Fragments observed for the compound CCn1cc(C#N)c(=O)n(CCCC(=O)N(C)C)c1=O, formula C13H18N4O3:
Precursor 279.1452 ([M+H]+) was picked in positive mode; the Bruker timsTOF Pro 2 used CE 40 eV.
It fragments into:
72.0442	804	C3H6NO+
107.0239	192	C5H3N2O+
114.0921	999	C6H12NO+
123.0185	117
150.0306	135	C6H4N3O2+
162.0666	223	C8H8N3O+
178.0616	823	C8H8N3O2+
206.0925	455	C10H12N3O2+
CCS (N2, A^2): 166.2
